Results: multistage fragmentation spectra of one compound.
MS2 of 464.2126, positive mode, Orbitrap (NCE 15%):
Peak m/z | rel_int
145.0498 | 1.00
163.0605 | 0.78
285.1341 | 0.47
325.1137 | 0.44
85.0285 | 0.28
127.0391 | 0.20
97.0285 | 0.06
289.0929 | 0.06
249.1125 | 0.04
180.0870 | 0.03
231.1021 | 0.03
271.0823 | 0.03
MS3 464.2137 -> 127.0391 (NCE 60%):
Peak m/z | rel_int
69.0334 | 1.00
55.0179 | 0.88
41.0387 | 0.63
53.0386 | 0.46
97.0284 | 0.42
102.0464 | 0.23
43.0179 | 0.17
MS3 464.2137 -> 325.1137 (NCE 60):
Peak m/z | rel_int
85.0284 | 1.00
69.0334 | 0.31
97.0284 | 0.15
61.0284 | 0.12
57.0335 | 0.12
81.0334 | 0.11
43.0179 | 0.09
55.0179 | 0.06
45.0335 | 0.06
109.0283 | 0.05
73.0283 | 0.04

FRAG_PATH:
C20H34NO11+ -(C14H27NO8)-> C6H7O3+
C20H34NO11+ -(C8H13NO)-> C12H21O10+
1. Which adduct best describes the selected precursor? [M+NH4]+
2. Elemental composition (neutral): C20H30O11
3. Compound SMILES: OCC1OC(OC2C(OCCc3ccccc3)OC(CO)C(O)C2O)C(O)C(O)C1O
4. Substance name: Phenethyl sophoroside
